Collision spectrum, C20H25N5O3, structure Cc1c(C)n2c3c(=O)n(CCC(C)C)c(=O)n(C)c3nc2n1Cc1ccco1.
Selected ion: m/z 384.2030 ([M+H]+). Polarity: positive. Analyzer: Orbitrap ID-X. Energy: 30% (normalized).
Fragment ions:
> '53.038','2' "C4H5+"
> '81.033','100' "C5H5O+"
> '119.049','5'
> '302.161','11' "C15H20N5O2+"
> '303.169','5'
> '314.125','9' "C15H16N5O3+"
> '316.176','2' "C16H22N5O2+"
> '384.203','17' "C20H26N5O3+"
